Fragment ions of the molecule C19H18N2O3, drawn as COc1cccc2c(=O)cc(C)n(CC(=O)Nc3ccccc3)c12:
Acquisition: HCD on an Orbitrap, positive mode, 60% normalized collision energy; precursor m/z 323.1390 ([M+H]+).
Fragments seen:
79.0540 3
91.0540 2
106.0649 17
175.0629 83
190.0864 100
